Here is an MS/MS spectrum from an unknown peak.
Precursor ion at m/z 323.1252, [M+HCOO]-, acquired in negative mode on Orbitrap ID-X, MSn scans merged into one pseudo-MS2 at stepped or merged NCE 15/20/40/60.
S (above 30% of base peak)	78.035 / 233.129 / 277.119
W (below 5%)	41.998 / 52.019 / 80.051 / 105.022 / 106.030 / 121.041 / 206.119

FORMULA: C14H18N2O4
SMILES: c1(C(=O)NC2CCOC(C)(C)C2)cccc(C(=O)O)n1
